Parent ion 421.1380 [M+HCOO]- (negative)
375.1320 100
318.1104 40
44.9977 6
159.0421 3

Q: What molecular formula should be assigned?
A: C20H19F3N2O2
Q: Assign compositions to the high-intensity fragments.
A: 375.1320 C20H18F3N2O2-; 159.0421 C8H6F3-
Q: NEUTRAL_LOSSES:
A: CH2O2 (formic acid from the adduct) to 375.1320
Q: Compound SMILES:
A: c1ccccc1C(NC(=O)C1CC1c1ccc(C(F)(F)F)cc1)C(=O)NC
Q: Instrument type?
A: Orbitrap ID-X
Q: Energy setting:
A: NCE 20%
